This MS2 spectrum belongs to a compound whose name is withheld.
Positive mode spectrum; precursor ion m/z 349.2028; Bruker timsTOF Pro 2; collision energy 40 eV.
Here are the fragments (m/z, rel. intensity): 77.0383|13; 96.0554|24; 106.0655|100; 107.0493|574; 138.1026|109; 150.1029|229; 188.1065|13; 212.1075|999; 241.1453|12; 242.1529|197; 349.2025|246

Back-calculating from [M+H]+, 349.2028 - 1.0073 yields a neutral mass of 348.1955 Da.
Of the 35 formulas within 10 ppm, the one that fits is C21H24N4O (+1.5 ppm, RDBE 12).
Here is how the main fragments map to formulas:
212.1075 C14H14NO+, loss of C7H11N3
150.1029 C8H12N3+, loss of C13H13NO
138.1026 C7H12N3+, loss of C14H13NO
107.0493 C7H7O+, loss of C14H18N4
106.0655 C7H8N+, loss of C14H17N3O
Formula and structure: C21H24N4O; Oc1cccc(CNc2ccc(Cc3nnc4n3CCCCC4)cc2)c1
